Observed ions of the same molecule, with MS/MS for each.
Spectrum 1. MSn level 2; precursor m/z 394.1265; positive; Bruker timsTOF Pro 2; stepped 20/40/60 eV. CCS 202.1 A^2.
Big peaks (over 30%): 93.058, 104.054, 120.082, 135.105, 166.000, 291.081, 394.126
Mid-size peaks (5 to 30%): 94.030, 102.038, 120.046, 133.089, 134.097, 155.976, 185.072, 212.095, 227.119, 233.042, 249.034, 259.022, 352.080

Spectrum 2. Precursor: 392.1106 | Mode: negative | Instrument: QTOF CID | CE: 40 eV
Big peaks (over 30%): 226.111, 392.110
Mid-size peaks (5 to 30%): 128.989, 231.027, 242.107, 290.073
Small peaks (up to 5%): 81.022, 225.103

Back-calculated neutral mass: 393.1192 from 394.1265 as [M+H]+, 393.1179 from 392.1106 as [M-H]-.
Formula: C18H23N3O3S2
Fragments: from the [M-H]- precursor, 231.027 C8H11N2O2S2-; 226.111 C14H14N2O-; 128.989 C4H3NO2S-
Smiles: CC(C)c1ccccc1NC(=O)c1cc(S(=O)(=O)N2CCSCC2)c[nH]1
